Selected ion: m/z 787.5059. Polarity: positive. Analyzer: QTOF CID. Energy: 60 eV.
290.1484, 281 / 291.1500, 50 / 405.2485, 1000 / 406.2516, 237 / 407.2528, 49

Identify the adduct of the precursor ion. [2M+Na]+
Write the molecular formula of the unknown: C19H34N4O4
Functional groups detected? methoxy, urea, piperidine
Can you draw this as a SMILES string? COC1CCN(C(=O)NCC2(NC(=O)N3CCC(OC)CC3)CCC2)CC1
